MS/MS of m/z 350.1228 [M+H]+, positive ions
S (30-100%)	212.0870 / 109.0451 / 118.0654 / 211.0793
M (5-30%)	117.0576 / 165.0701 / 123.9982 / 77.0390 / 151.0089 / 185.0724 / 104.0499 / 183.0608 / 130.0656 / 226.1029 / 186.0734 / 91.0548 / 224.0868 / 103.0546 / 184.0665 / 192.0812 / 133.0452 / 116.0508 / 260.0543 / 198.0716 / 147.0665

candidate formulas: C18H20FNO3S (+2.1 ppm), C9H21ClFN5O6 (-2.6 ppm), C12H16N9O2P (-2.7 ppm), C13H20F5NO2S (+5.8 ppm), C15H16FN5O4 (-8.9 ppm); 80 CHNOPSFCl formulas within 10 ppm
formula: C18H20FNO3S
fragments: 212.0870 C14H11FN+, 123.9982 C6H4OS+, 118.0654 C8H8N+, 117.0576 C8H7N+, 109.0451 C7H6F+
diagnostic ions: 109.0451 = fluorobenzyl; 91.0548 = benzyl/tropylium; 77.0390 = phenyl
rdbe: 9
groups: sulfone; aniline nitrogen; benzene ring; morpholine; aryl fluoride
smiles: CCS(=O)(=O)c1ccc(N2CCOC(c3cccc(F)c3)C2)cc1
instrument: Bruker timsTOF Pro 2
collision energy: 60 eV
ccs: 191.0
